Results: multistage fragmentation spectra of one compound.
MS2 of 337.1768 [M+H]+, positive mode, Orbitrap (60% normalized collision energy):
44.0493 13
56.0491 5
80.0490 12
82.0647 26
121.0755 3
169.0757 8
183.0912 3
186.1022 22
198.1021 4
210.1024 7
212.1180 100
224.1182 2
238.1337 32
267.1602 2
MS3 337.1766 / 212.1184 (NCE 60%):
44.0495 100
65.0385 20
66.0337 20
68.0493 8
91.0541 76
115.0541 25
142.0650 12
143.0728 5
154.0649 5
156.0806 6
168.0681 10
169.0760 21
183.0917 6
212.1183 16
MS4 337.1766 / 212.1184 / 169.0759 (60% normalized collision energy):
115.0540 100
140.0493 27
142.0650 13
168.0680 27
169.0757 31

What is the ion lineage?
C18H21N6O+, minus C5H7N3O gives C13H14N3+, minus C2H5N gives C11H9N2+
Formula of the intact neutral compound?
C18H20N6O
Structure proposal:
Cc1ccccc1-c1ccc(N2CCN(Cc3nnco3)CC2)nn1
